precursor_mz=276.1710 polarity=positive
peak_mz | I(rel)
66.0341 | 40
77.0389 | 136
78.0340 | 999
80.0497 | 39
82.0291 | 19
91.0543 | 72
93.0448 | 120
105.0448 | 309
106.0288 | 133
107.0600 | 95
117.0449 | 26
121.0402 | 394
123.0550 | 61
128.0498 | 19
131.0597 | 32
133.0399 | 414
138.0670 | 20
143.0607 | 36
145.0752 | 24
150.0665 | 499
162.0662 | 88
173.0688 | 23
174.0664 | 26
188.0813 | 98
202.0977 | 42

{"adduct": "[M+H]+", "neutral_mass": "275.1634", "candidate_formulas": "C8H21N9S (-1.2 ppm), C15H21N3O2 (+1.3 ppm), C12H22FN3O3 (-2.9 ppm), C13H26NO3P (-4.7 ppm); 8 CHNOPSFCl formulas within 10 ppm", "formula": "C15H21N3O2", "fragments": "150.0665 C7H8N3O+, 133.0399 C7H5N2O+, 78.0340 C5H4N+", "groups": "amide; pyridine; pyrrolidine", "smiles": "CCOC1CC2(CCN(c3ccc(C(N)=O)cn3)C2)C1", "name": "6-{2-ethoxy-6-azaspiro[3.4]octan-6-yl}pyridine-3-carboxamide", "instrument": "Bruker timsTOF Pro 2", "collision_energy": "60 eV", "ccs": "171.3"}
